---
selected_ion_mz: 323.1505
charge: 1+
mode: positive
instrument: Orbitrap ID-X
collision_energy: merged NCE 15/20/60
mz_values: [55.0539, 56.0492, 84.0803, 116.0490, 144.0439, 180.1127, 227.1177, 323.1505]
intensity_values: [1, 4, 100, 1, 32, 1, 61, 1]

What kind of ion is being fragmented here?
[M+H]+
exact_mass_neutral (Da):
322.1430
Molecular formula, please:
C18H18N4O2
What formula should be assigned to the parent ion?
C18H19N4O2+
Any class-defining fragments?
84.0803 = tetrahydropyridinium (piperidine type)
Predicted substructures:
amide; benzene ring; indole; piperidine
Propose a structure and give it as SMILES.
O=C(c1c[nH]c2ccccc12)N1CCCC(Oc2cccnn2)C1
